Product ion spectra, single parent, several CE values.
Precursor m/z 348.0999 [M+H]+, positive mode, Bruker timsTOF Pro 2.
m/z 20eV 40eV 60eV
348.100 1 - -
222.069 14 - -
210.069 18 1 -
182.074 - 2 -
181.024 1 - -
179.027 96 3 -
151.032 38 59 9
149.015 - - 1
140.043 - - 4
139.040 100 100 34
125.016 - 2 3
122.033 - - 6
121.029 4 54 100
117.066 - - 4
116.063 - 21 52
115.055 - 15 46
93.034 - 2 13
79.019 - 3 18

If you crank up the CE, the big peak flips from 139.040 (C7H7O3+) to 121.029 (C7H5O2+).
- Annotate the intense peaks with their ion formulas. 222.069 C12H13ClNO+; 210.069 C11H13ClNO+; 179.027 C10H8ClO+; 151.032 C9H8Cl+; 139.040 C7H7O3+; 121.029 C7H5O2+; 116.063 C9H8+; 115.055 C9H7+
- From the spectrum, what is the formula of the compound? C18H18ClNO4
- Report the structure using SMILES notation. Cc1oc(CN(C)C(=O)C2(c3cccc(Cl)c3)CC2)cc1C(=O)O
